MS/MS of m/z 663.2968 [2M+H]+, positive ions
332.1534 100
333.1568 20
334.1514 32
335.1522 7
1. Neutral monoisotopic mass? 331.1451
2. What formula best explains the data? C18H22ClN3O
3. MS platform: Bruker timsTOF Pro 2
4. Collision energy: 20 eV
5. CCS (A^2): 263.4
